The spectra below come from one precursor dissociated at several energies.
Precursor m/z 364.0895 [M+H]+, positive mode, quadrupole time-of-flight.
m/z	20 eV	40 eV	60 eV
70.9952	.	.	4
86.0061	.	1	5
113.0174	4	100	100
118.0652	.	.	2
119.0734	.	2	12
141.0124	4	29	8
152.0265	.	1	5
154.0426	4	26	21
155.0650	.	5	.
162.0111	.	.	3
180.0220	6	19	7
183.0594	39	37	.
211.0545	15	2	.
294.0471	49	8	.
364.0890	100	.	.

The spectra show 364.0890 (C17H19ClN3O2S+) as the strongest signal at low energy, with 113.0174 (C4H5N2S+) taking its place at high energy.
Major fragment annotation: 294.0471 C13H13ClN3OS+; 183.0594 C8H11N2OS+; 180.0220 C7H6N3OS+; 154.0426 C8H9ClN+; 141.0124 C5H5N2OS+; 119.0734 C8H9N+; 113.0174 C4H5N2S+
Determine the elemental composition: C17H18ClN3O2S
Tentative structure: c1cc(Cl)cc2c1CCN2C(=O)Cc1csc(NC(=O)C(C)C)n1
